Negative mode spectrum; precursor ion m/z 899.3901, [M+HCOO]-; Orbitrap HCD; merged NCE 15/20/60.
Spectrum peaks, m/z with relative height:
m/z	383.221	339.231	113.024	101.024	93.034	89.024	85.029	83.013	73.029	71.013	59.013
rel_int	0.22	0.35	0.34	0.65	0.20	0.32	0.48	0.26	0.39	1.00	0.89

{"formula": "C42H62O18", "precursor_ion": "C43H63O20-", "fragments": "339.231 C23H31O2-, 113.024 C5H5O3-, 101.024 C4H5O3-, 89.024 C3H5O3-, 85.029 C4H5O2-, 73.029 C3H5O2-, 71.013 C3H3O2-, 59.013 C2H3O2-", "diagnostic_ions": "113.024 = hexuronic-acid or hexose ring fragment; 59.013 = acetate or sugar cross-ring ion", "class": "Steroids and steroid derivatives / Steroid lactones", "groups": "alcohol, glycoside, steroid-type tetracycle", "smiles": "C1CC2(C)C(c3ccc(=O)oc3)CCC2(O)C2CCC3=CC(OC4OC(CO)C(O)C(OC5OC(CO)C(O)C(O)C5OC5OC(C)C(O)C(O)C5O)C4O)CCC3(C)C12"}
